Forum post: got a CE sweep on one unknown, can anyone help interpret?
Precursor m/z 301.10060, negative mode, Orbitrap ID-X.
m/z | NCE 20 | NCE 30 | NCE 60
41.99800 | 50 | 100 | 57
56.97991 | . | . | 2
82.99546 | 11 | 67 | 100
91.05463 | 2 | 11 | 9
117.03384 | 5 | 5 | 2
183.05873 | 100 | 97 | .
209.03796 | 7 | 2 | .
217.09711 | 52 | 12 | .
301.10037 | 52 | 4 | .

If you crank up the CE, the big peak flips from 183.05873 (C8H11N2OS-) to 82.99546 (C4H3S-).
Question: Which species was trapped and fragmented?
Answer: [M-H]-
Question: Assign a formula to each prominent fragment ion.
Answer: 217.09711 C12H13N2O2-, 183.05873 C8H11N2OS-, 91.05463 C7H7-, 82.99546 C4H3S-, 41.99800 CNO-
Question: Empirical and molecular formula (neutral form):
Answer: C16H18N2O2S
Question: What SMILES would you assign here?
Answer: O=C(Cc1ccccc1)NCCCNC(=O)c1cccs1
Question: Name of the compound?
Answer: N-{3-[(phenylacetyl)amino]propyl}thiophene-2-carboxamide
